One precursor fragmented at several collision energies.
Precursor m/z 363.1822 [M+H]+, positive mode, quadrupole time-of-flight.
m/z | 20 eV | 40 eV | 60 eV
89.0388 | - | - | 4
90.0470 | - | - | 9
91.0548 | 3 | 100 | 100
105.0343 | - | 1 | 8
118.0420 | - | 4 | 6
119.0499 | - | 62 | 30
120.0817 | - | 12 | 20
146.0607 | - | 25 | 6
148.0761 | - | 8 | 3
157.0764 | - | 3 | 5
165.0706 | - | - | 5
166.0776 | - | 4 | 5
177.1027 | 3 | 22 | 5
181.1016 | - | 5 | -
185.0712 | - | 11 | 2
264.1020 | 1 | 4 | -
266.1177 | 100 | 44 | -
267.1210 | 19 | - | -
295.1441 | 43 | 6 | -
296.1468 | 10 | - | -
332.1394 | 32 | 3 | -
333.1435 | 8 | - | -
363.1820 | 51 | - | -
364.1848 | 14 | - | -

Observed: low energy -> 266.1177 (C17H16NO2+) base peak; high energy -> 91.0548 (C7H7+) base peak.
Key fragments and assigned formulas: 332.1394 C20H18N3O2+; 295.1441 C18H19N2O2+; 266.1177 C17H16NO2+; 185.0712 C11H9N2O+; 177.1027 C10H13N2O+; 146.0607 C9H8NO+; 120.0817 C8H10N+; 119.0499 C8H7O+. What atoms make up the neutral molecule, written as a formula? C21H22N4O2. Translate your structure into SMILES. c1(CN(C)C(=O)c2ccc(Cn3cccn3)cc2)ccc(C(=O)NC)cc1.
